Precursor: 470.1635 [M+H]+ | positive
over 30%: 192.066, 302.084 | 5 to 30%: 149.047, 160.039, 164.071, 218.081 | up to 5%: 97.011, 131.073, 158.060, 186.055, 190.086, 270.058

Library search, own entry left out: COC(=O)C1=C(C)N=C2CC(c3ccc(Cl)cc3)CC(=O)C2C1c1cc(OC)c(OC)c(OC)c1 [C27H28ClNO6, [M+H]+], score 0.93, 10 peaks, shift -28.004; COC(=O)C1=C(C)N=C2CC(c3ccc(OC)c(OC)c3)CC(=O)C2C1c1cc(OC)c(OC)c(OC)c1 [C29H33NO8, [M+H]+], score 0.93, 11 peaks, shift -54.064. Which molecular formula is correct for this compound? C25H27NO6S. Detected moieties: ester; ketone; methoxy; benzene ring; thiophene. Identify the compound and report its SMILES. COC(=O)C1=C(C)NC2=C(C(=O)CC(c3cccs3)C2)C1c1ccc(OC)c(OC)c1OC. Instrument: Orbitrap ID-X. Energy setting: merged NCE 15/20/30/60.
